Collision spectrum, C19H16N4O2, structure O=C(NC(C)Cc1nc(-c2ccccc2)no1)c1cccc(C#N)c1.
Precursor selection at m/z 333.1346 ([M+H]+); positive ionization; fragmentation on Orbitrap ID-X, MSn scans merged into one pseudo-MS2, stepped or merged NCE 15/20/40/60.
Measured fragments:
41.039 15 C3H5+
69.033 100 C4H5O+
75.023 2 C6H3+
102.034 4 C7H4N+
120.044 6 C7H6NO+
130.029 27 C8H4NO+
130.040 8
173.071 12 C10H9N2O+
187.087 47 C11H11N2O+
215.082 9 C12H11N2O2+
333.134 5 C19H17N4O2+
